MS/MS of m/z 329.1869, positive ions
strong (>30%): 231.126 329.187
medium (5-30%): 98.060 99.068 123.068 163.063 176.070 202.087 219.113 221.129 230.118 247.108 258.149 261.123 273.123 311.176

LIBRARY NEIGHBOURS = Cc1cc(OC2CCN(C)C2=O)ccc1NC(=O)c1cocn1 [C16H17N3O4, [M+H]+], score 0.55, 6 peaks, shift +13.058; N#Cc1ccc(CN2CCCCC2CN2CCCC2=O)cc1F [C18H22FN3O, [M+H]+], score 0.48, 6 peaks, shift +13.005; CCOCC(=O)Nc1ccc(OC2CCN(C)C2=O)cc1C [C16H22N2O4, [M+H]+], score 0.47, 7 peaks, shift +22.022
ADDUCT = [M+H]+
NEUTRAL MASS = 328.1787
FORMULA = C19H24N2O3
FRAGMENTS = 311.176 C19H23N2O2+; 261.123 C14H17N2O3+; 231.126 C14H17NO2+; 219.113 C12H15N2O2+; 163.063 C9H9NO2+; 123.068 C7H9NO+; 99.068 C5H9NO+; 98.060 C5H8NO+
NEUTRAL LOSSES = H2O (water) to 311.176
GROUPS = amide; lactam; benzene ring
SMILES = Cc1cc(OC2CCN(C)C2=O)ccc1NC(=O)C1CC1C1CC1
INSTRUMENT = Bruker timsTOF Pro 2
COLLISION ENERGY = 20 eV
CCS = 188.4
